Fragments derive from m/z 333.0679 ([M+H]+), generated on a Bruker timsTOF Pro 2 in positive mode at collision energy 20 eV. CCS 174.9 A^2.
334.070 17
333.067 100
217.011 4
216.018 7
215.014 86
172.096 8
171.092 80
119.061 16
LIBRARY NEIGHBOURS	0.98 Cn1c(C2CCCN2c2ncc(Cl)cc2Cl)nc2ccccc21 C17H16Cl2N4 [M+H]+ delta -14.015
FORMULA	C16H14Cl2N4
PRECURSOR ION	C16H15Cl2N4+
FRAGMENTS	215.014 C9H9Cl2N2+; 171.092 C11H11N2+; 119.061 C7H7N2+
SMILES	Clc1cnc(N2CCCC2c2nc3ccccc3[nH]2)c(Cl)c1
NAME	2-[1-(3,5-dichloropyridin-2-yl)pyrrolidin-2-yl]-1H-1,3-benzodiazole
